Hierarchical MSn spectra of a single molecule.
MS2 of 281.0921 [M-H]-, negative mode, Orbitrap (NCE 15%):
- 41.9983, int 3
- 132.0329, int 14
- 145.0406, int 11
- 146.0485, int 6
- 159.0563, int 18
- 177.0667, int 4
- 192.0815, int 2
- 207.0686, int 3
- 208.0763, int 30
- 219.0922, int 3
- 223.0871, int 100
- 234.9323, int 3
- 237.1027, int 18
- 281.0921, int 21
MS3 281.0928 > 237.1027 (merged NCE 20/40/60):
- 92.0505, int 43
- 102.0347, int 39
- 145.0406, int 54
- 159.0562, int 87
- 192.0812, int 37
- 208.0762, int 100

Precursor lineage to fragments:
C16H13N2O3- -(CO2)-> C15H13N2O-
Q: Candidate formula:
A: C16H14N2O3
Q: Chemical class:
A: Indazoles
Q: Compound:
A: bendazac
Q: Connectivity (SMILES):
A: O=C(O)COc1nn(Cc2ccccc2)c2ccccc12
